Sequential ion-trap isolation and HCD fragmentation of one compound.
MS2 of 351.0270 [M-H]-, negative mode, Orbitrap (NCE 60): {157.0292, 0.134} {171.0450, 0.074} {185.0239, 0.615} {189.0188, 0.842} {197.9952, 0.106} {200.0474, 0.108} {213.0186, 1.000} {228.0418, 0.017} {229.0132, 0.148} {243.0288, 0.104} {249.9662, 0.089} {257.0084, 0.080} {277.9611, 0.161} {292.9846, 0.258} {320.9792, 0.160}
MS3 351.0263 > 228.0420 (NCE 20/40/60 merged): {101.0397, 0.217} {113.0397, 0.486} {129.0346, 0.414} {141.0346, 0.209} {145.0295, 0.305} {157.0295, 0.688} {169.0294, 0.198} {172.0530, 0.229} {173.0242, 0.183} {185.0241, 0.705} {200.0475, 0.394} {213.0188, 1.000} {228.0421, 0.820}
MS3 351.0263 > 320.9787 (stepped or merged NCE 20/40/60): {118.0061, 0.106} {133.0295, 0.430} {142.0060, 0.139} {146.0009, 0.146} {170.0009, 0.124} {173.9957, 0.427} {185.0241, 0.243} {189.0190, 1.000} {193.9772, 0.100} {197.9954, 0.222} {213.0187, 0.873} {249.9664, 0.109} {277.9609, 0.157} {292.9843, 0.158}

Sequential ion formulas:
C16H12ClO7- -(C3H4ClO3)-> C13H8O4-
C16H12ClO7- -(C2H6)-> C14H6ClO7-
FORMULA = C16H13ClO7
NP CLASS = Shikimates and Phenylpropanoids / Coumarins
SMILES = COC1=C(Cl)C(C)(O)c2c(oc(=O)c3c(O)cc(OC)cc23)C1=O
NAME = (1R)-2-chloro-1,7-dihydroxy-3,9-dimethoxy-1-methylbenzo[c]chromene-4,6-dione
